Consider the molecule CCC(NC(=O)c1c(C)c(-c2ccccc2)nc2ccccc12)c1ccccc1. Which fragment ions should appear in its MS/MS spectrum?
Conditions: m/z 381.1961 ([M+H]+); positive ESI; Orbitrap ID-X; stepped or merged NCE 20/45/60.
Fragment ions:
Peak m/z     Abundance
91.0543      6
142.0654     12
217.0892     22
218.0970     25
220.1126     12
246.0918     8
263.1183     100
381.1964     68
